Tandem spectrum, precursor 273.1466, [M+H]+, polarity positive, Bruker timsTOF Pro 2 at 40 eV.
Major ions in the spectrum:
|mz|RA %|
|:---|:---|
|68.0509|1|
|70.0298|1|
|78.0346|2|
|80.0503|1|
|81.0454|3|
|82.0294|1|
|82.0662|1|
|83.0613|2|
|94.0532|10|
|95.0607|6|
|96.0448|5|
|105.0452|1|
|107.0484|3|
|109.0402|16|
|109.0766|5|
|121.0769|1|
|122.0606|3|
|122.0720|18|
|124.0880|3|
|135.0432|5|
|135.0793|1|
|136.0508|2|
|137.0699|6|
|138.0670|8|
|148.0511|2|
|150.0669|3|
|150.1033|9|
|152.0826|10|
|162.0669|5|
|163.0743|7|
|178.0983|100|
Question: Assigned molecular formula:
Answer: C13H16N6O
Question: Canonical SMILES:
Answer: COc1ccnc(N2CCN(c3ccnnc3)CC2)n1
